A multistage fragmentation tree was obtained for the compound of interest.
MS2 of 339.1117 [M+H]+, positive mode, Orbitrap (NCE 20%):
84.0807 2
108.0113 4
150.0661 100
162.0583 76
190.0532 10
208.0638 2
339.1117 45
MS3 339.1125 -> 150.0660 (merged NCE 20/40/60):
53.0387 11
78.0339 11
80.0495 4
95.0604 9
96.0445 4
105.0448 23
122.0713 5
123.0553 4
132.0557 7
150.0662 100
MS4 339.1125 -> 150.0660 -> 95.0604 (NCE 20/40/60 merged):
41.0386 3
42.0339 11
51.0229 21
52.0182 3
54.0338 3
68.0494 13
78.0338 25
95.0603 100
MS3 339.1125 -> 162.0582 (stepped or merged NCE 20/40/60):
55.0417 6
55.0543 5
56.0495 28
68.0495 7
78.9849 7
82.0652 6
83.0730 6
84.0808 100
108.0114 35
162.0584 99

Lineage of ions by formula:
C14H19N4O4S+ -(C7H11NO3S)-> C7H8N3O+ -(C2HNO)-> C5H7N2+
C14H19N4O4S+ -(C8H7N3O2)-> C6H12NO2S+
formula	C14H18N4O4S
smiles	Cc1ccc(-c2noc(C3CCN(S(C)(=O)=O)CC3)n2)c(=O)[nH]1
